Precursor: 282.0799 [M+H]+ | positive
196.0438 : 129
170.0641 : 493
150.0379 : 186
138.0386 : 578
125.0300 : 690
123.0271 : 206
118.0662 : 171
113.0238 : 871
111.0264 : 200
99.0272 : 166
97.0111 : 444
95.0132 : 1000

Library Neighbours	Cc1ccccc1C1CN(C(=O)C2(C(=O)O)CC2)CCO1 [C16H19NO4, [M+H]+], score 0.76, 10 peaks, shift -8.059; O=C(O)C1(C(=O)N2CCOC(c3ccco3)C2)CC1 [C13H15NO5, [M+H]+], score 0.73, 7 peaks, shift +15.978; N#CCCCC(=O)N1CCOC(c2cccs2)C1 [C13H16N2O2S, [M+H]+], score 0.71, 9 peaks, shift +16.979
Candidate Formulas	C12H13FN3O2P (-1.1 ppm), C13H15NO4S (+1.6 ppm), C11H17F2NOS2 (+2.4 ppm), C8H10F3N5O3 (-3.4 ppm), C11H18ClFNO2P (-7.6 ppm); 31 CHNOPSFCl formulas within 10 ppm
Formula	C13H15NO4S
Fragments	170.0641 C8H12NOS+, 138.0386 C7H8NS+, 125.0300 C6H7NS+, 113.0238 C5H5O3+, 95.0132 C5H3O2+
Name	1-[2-(thiophen-2-yl)morpholine-4-carbonyl]cyclopropane-1-carboxylic acid
Smiles	O=C(O)C1(C(=O)N2CCOC(c3cccs3)C2)CC1
Instrument	Bruker timsTOF Pro 2
Collision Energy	40 eV
Ccs	159.9
